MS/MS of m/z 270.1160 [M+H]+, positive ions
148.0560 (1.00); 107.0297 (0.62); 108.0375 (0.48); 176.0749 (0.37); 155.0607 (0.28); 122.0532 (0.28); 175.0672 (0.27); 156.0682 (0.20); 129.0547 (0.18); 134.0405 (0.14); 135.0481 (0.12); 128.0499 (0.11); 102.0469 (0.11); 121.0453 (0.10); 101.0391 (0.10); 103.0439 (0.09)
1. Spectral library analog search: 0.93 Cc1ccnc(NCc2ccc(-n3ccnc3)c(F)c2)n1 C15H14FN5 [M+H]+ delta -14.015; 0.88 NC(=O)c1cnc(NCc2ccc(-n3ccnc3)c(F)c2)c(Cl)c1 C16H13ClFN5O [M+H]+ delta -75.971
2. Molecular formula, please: C14H12FN5
3. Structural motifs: benzene ring, imidazole, aryl fluoride
4. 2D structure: Fc1cc(CNc2cnccn2)ccc1-n1ccnc1
5. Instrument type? Bruker timsTOF Pro 2
6. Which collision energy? 60 eV
7. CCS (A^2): 168.4
